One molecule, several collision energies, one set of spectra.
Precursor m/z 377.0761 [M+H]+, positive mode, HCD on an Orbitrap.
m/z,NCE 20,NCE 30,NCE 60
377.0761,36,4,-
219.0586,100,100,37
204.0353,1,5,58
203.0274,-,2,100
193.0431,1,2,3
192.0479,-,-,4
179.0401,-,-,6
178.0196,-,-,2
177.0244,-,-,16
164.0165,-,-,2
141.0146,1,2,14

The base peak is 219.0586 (C11H11N2OS+) when the collision energy is low and 203.0274 (C10H7N2OS+) when it is high.
1. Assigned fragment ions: 219.0586 C11H11N2OS+, 204.0353 C10H8N2OS+, 203.0274 C10H7N2OS+, 177.0244 C9H7NOS+, 141.0146 C7H3F2O+
2. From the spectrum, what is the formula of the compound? C18H14F2N2O3S
3. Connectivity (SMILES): COc1cccc2sc(N3CC(OC(=O)c4c(F)cccc4F)C3)nc12
